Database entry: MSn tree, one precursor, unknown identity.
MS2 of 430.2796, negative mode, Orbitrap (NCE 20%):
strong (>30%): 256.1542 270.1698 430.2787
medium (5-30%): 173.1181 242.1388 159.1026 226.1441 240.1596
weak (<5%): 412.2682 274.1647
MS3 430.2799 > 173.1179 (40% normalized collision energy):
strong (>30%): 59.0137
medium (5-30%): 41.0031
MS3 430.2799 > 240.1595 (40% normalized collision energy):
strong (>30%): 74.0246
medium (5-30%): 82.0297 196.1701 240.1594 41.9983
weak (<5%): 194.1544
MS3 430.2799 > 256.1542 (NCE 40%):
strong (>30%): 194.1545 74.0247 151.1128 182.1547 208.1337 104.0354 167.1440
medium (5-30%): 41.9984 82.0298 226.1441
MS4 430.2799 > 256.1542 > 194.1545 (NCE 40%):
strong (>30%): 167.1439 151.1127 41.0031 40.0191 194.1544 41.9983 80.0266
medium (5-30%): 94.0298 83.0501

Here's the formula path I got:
C22H40NO7- -(C13H23NO4)-> C9H17O3-
C22H40NO7- -(C9H18O4)-> C13H22NO3-
C22H40NO7- -(C9H18O3)-> C13H22NO4- -(CH2O3)-> C12H20NO-
ADDUCT	[M-H]-
FORMULA	C22H41NO7
CLASS	Organic acids and derivatives > Carboxylic acids and derivatives > Amino acids, peptides, and analogues
SMILES	CCC(C)CCC(O)CC(=O)OC(CCCCC(C)C)CC(=O)NC(CO)C(=O)O
